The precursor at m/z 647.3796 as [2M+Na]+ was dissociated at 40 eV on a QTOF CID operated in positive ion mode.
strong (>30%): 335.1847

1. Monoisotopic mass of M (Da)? 312.1950
2. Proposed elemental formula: C18H24N4O
